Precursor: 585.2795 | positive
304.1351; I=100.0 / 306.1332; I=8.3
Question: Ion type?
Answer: [2M+Na]+
Question: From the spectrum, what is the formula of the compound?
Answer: C15H23NO2S
Question: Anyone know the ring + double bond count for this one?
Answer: 5
Question: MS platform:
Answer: Bruker timsTOF Pro 2
Question: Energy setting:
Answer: 40 eV
Question: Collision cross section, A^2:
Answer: 258.6
